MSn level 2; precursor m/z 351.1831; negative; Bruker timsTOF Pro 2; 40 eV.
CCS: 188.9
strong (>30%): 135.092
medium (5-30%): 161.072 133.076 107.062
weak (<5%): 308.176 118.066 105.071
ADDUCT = [M-H]-
FORMULA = C20H24N4O2
SMILES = O=C(Cc1n[nH]c2c1CCCC2)NC1CCN(Cc2ccccc2)C1=O
